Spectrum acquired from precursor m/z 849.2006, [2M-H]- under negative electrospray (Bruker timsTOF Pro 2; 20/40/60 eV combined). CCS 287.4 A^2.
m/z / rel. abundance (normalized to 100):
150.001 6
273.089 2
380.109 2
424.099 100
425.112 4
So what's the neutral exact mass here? 425.1045. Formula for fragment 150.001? C7H4NOS-. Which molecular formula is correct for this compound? C21H19N3O5S. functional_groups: carboxylic acid, amide, benzene ring, piperidine, thiophene. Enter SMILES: O=C(Nc1ccc(C(=O)N2CCC(C(=O)O)CC2)cc1)c1ncoc1-c1cccs1.
